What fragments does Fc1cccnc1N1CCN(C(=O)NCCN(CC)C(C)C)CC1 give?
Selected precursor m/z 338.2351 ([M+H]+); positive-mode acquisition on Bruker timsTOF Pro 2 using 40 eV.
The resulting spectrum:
peak_mz;INTENSITY;Ion
157.1341;100;C8H17N2O+
115.0871;69;C5H11N2O+
165.0828;56;C9H10FN2+
139.0672;46;C7H8FN2+
251.1311;44;C12H16FN4O+
113.0714;27;C5H9N2O+
72.0812;20;C4H10N+
87.0555;17;C3H7N2O+
166.0815;13;
208.0889;10;C10H11FN3O+
87.0920;4;C4H11N2+
114.1280;2;C7H16N+
